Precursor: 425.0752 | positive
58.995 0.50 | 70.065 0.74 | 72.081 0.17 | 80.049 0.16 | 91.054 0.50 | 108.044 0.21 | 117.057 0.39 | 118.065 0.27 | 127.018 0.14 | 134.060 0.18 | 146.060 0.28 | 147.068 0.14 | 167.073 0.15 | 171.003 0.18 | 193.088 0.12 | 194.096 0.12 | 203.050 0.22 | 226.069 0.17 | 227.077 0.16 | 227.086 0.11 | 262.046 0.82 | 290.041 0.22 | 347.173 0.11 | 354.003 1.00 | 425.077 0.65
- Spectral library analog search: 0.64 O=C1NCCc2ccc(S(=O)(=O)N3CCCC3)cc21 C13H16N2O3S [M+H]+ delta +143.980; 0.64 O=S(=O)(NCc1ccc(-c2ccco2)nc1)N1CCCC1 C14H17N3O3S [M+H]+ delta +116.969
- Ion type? [M+H]+
- Predicted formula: C19H21ClN2O3S2
- What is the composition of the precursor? C19H22ClN2O3S2+
- What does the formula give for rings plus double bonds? 10
- Which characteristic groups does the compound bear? amide, sulfonamide, thioether, benzene ring, pyrrolidine, aryl chloride
- What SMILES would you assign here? CC(Sc1ccc(Cl)cc1)C(=O)Nc1ccc(S(=O)(=O)N2CCCC2)cc1
- Which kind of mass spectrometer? Orbitrap ID-X, MSn scans merged into one pseudo-MS2
- Energy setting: NCE 20/30/40/60 merged
